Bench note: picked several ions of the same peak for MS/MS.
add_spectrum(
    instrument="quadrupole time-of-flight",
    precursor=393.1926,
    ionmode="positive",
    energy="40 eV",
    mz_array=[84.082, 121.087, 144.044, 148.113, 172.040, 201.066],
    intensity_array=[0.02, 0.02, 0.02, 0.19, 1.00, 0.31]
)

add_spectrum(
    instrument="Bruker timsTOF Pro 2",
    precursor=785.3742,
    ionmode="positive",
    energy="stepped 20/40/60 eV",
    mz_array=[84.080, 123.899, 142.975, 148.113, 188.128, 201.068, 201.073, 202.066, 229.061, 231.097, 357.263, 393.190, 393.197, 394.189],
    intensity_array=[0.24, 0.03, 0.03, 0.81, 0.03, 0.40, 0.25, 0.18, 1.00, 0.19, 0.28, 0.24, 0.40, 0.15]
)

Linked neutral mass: 392.1853 from 393.1926 as [M+H]+; 392.1835 from 785.3742 as [2M+H]+
Formula: C22H24N4O3
Fragments: from the [2M+H]+ precursor, 229.061 C12H9N2O3+; 148.113 C10H14N+; 84.080 C5H10N+
Smiles: Cn1cccc1C1CCCCN1C(=O)CNC(=O)c1cnc2ccccc2c1O
Name: 4-hydroxy-N-{2-[2-(1-methyl-1H-pyrrol-2-yl)piperidin-1-yl]-2-oxoethyl}quinoline-3-carboxamide
